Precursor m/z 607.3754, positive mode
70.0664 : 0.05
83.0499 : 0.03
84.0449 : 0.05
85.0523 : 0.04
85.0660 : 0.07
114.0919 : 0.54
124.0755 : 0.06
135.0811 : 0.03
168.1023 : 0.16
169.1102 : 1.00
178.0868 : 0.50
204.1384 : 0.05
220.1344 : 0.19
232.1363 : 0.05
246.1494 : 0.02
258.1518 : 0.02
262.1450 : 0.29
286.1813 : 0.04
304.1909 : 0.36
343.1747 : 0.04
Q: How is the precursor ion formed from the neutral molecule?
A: [2M+H]+
Q: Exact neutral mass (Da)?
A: 303.1834
Q: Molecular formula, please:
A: C18H25NO3
Q: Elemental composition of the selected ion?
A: C36H51N2O6+
Q: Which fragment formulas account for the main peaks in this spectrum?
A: 178.0868 C10H12NO2+, 169.1102 C9H15NO2+, 114.0919 C6H12NO+
Q: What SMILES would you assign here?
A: CC(C)c1ccc(OC2CCN(C3CCOCC3)C2=O)cc1
Q: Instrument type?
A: Bruker timsTOF Pro 2
Q: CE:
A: 60 eV
Q: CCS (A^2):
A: 251.8
